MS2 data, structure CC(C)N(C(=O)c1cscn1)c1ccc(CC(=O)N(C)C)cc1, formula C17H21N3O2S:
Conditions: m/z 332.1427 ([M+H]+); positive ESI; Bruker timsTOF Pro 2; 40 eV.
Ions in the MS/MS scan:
83.9910 4 C3H2NS+
106.0658 2
107.0495 2
111.9858 100 C4H2NOS+
184.0647 3 C11H8N2O+
217.0435 22 C11H9N2OS+
227.0278 4 C12H7N2OS+
272.0858 11 C14H14N3OS+
Collision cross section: 174.6
